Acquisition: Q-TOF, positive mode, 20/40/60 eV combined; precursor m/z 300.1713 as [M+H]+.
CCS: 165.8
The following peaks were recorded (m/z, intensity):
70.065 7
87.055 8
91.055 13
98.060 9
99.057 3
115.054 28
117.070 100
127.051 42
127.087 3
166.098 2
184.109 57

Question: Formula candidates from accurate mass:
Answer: C10H21N9S (-0.1 ppm), C12H24F3N3S (-0.9 ppm), C9H23ClFN7O (+1.2 ppm), C17H21N3O2 (+2.2 ppm); 22 CHNOPSFCl formulas within 10 ppm
Question: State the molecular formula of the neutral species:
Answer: C17H21N3O2
Question: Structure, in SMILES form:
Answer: O=C(CN(C1CC1)C1CCc2ccccc21)N1CCNC1=O
